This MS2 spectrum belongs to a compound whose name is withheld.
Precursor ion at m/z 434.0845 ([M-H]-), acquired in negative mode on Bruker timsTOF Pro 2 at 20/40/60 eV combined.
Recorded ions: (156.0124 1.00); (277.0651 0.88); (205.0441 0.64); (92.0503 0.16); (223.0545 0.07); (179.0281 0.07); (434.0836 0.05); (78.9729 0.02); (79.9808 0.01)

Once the [M-H]- adduct is accounted for, M = 434.0845 + 1.0073 = 435.0918 Da.
Accurate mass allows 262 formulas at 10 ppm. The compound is C19H21N3O5S2 (-1.1 ppm, 11 rings plus double bonds).
Breaking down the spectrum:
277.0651 C13H13N2O3S-, loss of C6H7NO2S
223.0545 C10H11N2O2S-, loss of C9H9NO3S
205.0441 C10H9N2OS-, loss of C9H11NO4S
179.0281 C8H7N2OS-, loss of C11H13NO4S
156.0124 C6H6NO2S-, loss of C13H14N2O3S
These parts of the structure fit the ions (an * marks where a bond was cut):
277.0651 *CCC(=O)OC(C)c1nc2sc(C)c(C)c2c(=O)[nH]1
223.0545 *OC(C)c1nc2sc(C)c(C)c2c(=O)[nH]1
205.0441 *C(C)c1nc2sc(C)c(C)c2c(=O)[nH]1
179.0281 *c1nc2sc(C)c(C)c2c(=O)[nH]1
Conclusion: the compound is Cc1sc2nc(C(C)OC(=O)CCNS(=O)(=O)c3ccccc3)[nH]c(=O)c2c1C, formula C19H21N3O5S2.
The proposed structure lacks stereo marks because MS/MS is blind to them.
